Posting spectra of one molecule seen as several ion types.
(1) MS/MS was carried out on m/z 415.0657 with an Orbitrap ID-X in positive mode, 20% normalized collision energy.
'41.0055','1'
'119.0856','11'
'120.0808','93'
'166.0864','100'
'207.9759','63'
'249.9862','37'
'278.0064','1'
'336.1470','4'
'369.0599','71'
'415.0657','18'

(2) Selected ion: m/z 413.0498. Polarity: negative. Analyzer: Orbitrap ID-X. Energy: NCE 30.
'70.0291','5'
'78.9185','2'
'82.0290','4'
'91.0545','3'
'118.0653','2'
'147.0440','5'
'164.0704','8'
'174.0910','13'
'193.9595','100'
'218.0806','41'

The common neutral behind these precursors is 414.0584 from 415.0657 as [M+H]+, 414.0571 from 413.0498 as [M-H]-.
Neutral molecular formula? C20H19BrN2O3. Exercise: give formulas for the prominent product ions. from the [M+H]+ precursor, 369.0599 C19H18BrN2O+; 249.9862 C11H9BrNO+; 207.9759 C9H7BrN+; 166.0864 C9H12NO2+; 120.0808 C8H10N+. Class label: Organic acids and derivatives > Carboxylic acids and derivatives > Amino acids, peptides, and analogues. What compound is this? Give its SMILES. O=C(CCn1ccc2c(Br)cccc21)NC(Cc1ccccc1)C(=O)O.
